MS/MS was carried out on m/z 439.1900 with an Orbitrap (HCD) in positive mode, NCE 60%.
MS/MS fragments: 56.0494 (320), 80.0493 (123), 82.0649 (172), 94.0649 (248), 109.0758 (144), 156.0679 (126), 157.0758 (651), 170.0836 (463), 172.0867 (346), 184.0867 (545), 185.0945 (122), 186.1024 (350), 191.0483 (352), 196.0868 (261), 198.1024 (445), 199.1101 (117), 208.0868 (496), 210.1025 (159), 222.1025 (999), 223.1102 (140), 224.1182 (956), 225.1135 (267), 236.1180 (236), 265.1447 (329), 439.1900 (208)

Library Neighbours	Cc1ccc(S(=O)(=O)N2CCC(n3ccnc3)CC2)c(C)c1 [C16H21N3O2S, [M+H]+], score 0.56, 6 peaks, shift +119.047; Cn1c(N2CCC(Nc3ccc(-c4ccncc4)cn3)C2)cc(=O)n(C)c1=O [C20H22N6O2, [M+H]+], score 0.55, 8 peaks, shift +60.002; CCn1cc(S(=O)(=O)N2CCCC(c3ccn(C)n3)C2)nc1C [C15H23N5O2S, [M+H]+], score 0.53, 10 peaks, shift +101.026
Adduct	[M+H]+
Formula	C22H26N6O2S
Smiles	CCn1cc(S(=O)(=O)N2CC3CN(c4ccc(-c5ccccc5)nn4)CC3C2)nc1C
